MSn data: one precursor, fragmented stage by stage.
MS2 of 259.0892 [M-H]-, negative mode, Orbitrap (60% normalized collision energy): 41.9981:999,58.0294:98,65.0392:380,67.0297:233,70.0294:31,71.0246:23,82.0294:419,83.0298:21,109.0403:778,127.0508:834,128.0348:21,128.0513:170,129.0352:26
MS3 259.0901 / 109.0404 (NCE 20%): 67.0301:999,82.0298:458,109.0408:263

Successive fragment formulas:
C11H13F2N2O3-, minus C6H8F2O2 gives C5H5N2O-
formula: C11H14F2N2O3
smiles: O=C(NC1CCC(=O)NC1=O)C1CCC(F)(F)C1
